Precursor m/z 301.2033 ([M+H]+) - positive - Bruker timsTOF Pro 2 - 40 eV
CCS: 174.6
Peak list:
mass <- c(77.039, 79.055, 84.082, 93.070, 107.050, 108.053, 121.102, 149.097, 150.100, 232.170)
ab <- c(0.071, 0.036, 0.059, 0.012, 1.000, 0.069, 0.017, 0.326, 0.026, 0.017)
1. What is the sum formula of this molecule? C17H24N4O
2. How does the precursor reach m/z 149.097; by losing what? C7H12N4
3. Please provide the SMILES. CC(C)Oc1cccc(CN2CCCC2Cn2cncn2)c1
